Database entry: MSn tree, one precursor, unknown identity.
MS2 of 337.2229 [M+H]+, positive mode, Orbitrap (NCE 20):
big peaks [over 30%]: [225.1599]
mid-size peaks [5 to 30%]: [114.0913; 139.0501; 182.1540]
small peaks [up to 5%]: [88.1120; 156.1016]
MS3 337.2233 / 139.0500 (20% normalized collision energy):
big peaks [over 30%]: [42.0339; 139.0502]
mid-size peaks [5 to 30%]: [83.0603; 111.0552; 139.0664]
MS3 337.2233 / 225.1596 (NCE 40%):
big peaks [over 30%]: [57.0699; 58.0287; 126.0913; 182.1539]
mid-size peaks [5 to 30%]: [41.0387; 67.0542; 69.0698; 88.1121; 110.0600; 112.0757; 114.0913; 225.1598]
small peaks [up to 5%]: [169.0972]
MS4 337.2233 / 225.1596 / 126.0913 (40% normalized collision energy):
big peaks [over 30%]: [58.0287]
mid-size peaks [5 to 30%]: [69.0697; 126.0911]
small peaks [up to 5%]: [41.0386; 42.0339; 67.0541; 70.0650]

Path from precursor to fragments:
C17H29N4O3+, minus C11H22N2O gives C6H7N2O2+
C17H29N4O3+, minus C5H8N2O gives C12H21N2O2+, minus C5H9NO gives C7H12NO+
formula: C17H28N4O3
smiles: CCCCN(C)C(=O)C1CCN(C(=O)c2cn(C)c(=O)n2C)CC1
